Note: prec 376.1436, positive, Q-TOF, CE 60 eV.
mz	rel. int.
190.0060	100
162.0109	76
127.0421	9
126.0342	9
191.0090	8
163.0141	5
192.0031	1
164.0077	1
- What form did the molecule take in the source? [M+H]+
- Which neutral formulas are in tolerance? C17H27ClNO4P (-0.8 ppm), C12H21F4N5O2S (+3.0 ppm), C19H22ClN3O3 (+3.6 ppm), C9H20ClF2N9O3 (+4.7 ppm); 97 CHNOPSFCl formulas within 10 ppm
- Molecular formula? C19H22ClN3O3
- Precursor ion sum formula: C19H23ClN3O3+
- Can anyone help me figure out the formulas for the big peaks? 190.0060 C10H5ClNO+, 162.0109 C9H5ClN+, 127.0421 C9H5N+
- Going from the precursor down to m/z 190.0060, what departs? C9H18N2O2
- Which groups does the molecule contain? carboxylic acid, amide, tertiary amine, benzene ring, pyridine, aryl chloride
- Predicted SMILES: C(=O)(c1ccc(Cl)c2cccnc12)N1CCCC(N(C)CC(=O)O)CC1
- Any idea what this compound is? 2-{[1-(5-chloroquinoline-8-carbonyl)azepan-4-yl](methyl)amino}acetic acid
